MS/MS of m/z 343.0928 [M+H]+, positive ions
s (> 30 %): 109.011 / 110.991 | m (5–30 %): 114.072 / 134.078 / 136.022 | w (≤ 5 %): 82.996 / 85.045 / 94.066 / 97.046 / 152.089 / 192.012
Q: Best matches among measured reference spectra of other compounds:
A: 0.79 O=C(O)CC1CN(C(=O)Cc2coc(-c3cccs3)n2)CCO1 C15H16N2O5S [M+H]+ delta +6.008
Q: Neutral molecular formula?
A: C15H16F2N2O3S
Q: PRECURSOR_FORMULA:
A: C15H17F2N2O3S+
Q: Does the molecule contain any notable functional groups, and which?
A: amide, alcohol, piperidine, thiophene
Q: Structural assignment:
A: O=C(Cc1coc(-c2cccs2)n1)N1CCC(O)(C(F)F)CC1
Q: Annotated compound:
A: 1-[4-(difluoromethyl)-4-hydroxypiperidin-1-yl]-2-[2-(thiophen-2-yl)-1,3-oxazol-4-yl]ethan-1-one
Q: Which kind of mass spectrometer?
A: Bruker timsTOF Pro 2
Q: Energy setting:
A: 60 eV
Q: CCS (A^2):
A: 177.5
